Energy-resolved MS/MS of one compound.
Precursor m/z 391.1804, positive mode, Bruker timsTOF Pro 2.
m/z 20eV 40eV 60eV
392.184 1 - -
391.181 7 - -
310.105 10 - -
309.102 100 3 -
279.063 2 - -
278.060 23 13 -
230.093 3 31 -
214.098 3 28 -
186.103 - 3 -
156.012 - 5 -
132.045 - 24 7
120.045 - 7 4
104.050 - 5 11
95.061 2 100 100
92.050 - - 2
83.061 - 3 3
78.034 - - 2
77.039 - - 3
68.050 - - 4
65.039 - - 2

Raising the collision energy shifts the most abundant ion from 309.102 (C13H17N4O3S+) to 95.061 (C5H7N2+).
Which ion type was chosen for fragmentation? [M+H]+
Key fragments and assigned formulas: 309.102 C13H17N4O3S+, 278.060 C12H12N3O3S+, 214.098 C12H12N3O+, 132.045 C8H6NO+, 104.050 C7H6N+, 95.061 C5H7N2+
Empirical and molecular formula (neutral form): C19H26N4O3S
Connectivity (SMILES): O=S(=O)(c1ccc(NC(=O)Cn2cc(C)cn2)cc1)N(C)C1CCCCC1
